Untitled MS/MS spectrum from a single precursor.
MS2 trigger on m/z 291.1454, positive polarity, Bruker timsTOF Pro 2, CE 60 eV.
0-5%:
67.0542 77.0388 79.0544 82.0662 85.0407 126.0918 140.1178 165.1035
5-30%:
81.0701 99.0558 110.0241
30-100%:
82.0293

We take [M+H]+, so the intact neutral weighs 291.1454 - 1.0073 = 290.1381 Da.
How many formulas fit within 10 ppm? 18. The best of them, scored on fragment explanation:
C14H18N4O3 +0.8 ppm, 100%
C11H19FN4O4 -3.1 ppm, 100%
C9H19ClN8O +3.8 ppm, 100%
Equal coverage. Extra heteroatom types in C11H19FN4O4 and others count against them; C14H18N4O3 stands (+0.8 ppm, RDBE 8).
Which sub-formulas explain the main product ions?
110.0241 C5H4NO2+, loss of C9H15N3O
99.0558 C4H7N2O+, loss of C10H12N2O2
82.0293 C4H4NO+, loss of C10H15N3O2
81.0701 C6H9+, loss of C8H10N4O3
79.0544 C6H7+, loss of C8H12N4O3
77.0388 C6H5+, loss of C8H14N4O3
Candidate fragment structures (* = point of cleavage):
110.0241 *C(=O)c1conc1C
99.0558 *Cc1nnc(C)o1
82.0293 *c1conc1C
81.0701 *CC1CCC(*)C1
Pretty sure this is Cc1nnc(CC2CCC(NC(=O)c3conc3C)C2)o1 - formula checks out as C14H18N4O3.
